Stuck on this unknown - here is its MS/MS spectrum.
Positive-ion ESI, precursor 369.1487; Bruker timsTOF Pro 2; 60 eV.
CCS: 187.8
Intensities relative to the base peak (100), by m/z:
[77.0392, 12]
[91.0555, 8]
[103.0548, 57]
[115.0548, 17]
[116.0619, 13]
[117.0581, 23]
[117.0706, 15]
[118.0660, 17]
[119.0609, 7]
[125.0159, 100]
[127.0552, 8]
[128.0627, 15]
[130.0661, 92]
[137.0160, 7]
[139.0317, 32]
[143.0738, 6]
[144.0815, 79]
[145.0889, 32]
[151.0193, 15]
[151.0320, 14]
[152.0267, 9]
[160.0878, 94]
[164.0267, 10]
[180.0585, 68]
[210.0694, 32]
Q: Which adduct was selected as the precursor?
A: [M+H]+
Q: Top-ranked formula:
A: C20H21ClN4O
Q: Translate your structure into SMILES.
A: Cn1c(CN2CCOC(c3ccccc3Cl)C2)nnc1-c1ccccc1
Q: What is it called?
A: 2-(2-chlorophenyl)-4-[(4-methyl-5-phenyl-4H-1,2,4-triazol-3-yl)methyl]morpholine
